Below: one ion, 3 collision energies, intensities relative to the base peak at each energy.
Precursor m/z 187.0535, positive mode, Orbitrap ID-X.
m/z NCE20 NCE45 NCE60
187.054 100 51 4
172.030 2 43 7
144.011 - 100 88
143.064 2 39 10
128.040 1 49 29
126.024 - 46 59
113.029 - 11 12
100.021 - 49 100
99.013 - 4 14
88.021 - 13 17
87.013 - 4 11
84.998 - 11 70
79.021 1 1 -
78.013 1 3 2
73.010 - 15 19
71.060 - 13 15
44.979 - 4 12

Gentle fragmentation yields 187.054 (C7H11N2O2S+) as the main ion, while stronger fragmentation makes 100.021 (C4H6NS+) the main ion.
{"adduct": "[M+H]+", "fragments": "172.030 C6H8N2O2S+; 144.011 C5H6NO2S+; 143.064 C6H11N2S+; 128.040 C5H8N2S+; 126.024 C5H6N2S+; 100.021 C4H6NS+; 99.013 C4H5NS+; 84.998 C3H3NS+", "formula": "C7H10N2O2S", "smiles": "c1(C(=O)O)sc(N(C)C)nc1C"}
